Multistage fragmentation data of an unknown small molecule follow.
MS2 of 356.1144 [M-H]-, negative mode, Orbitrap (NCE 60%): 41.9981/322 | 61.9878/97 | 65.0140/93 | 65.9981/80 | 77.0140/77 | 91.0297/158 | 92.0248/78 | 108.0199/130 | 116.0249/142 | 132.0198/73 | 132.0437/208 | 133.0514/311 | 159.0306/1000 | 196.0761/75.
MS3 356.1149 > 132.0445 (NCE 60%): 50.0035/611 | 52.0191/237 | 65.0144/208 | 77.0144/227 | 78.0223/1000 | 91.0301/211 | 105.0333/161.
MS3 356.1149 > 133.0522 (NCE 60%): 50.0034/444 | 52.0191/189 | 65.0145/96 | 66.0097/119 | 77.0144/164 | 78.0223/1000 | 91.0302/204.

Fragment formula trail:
C20H14N5O2- -(C14H10NO2)-> C6H4N4-
C20H14N5O2- -(C14H9NO2)-> C6H5N4-
Which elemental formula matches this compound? C20H15N5O2
Molecular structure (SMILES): O=C(Nc1ccccc1)c1cccc(C(=O)Nc2ccc3nncn3c2)c1
